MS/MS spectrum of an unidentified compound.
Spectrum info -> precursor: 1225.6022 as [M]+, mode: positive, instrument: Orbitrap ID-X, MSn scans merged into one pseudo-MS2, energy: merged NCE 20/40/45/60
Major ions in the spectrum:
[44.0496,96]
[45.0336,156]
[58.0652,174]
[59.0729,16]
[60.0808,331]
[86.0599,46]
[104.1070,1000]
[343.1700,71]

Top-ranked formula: C63H85N8O17+. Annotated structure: CCCCCOc1ccc(-c2ccc(-c3ccc(C(=O)NC4CC(O)C(OCC[N+](C)(C)C)NC(=O)C5C(O)C(C)CN5C(=O)C(C(C)O)NC(=O)C(C(O)C(O)c5ccc(O)cc5)NC(=O)C5CC(O)CN5C(=O)C(C(C)O)NC4=O)cc3)cc2)cc1. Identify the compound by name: Rezafungin.
